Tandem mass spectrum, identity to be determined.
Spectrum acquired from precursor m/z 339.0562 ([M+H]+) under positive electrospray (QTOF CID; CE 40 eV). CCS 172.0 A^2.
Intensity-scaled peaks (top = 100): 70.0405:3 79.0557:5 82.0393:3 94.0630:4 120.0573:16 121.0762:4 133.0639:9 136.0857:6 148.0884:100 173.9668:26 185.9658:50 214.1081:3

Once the [M+H]+ adduct is accounted for, M = 339.0562 - 1.0073 = 338.0489 Da.
Elemental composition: C12H15BrN6O, -0.4 ppm, RDBE 8.
Sub-formulas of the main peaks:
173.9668 C4H5BrN3+, loss of C8H11N3O
148.0884 C8H10N3+, loss of C4H6BrN3O
121.0762 C7H9N2+, loss of C5H7BrN4O
120.0573 C6H6N3+, loss of C6H10BrN3O
82.0393 C3H4N3+, loss of C9H12BrN3O
79.0557 C6H7+, loss of C6H9BrN6O
70.0405 C2H4N3+, loss of C10H12BrN3O
Matched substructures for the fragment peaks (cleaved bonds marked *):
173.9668 *Nc1ncncc1Br
148.0884 *CC1CC(c2nnc[nH]2)CC1*
82.0393 *C(*)c1nnc[nH]1
70.0405 *c1nnc[nH]1
Result: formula C12H15BrN6O, SMILES OC1CC(c2nnc[nH]2)CC1CNc1ncncc1Br
